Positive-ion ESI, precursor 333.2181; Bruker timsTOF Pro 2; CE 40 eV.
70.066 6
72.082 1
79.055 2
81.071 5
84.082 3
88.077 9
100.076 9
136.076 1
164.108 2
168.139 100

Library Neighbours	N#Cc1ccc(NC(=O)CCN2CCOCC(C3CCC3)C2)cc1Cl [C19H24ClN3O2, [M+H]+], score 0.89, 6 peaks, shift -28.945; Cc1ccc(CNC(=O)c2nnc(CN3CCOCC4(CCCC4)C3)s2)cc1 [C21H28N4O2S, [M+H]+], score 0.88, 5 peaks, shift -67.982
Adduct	[M+H]+
Candidate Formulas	C19H28N2O3 (+2.5 ppm), C19H28F4 (-5.7 ppm), C24H28O (-9.6 ppm); 19 CHNOPSFCl formulas within 10 ppm
Formula	C19H28N2O3
Precursor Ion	C19H29N2O3+
Smiles	CCOc1ccccc1NC(=O)C(C)N1CCOCC2(CCC2)C1
